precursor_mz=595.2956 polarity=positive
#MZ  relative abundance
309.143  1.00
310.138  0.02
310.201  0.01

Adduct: [2M+Na]+
Neutral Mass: 286.1542
Formula: C14H18N6O
Precursor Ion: C28H36N12NaO2+
Instrument: Bruker timsTOF Pro 2
Collision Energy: 40 eV
Ccs: 236.3
